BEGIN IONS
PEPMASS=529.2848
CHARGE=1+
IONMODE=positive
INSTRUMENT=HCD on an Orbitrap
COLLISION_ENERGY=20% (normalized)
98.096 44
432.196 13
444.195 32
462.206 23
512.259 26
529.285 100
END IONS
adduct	[M+H]+
formula	C29H33FN8O
smiles	NC1CCC(Nc2nc(Nc3ccc(C(=O)N4CCCCC4)cc3)c3ncn(-c4cccc(F)c4)c3n2)CC1
name	Purfalcamine
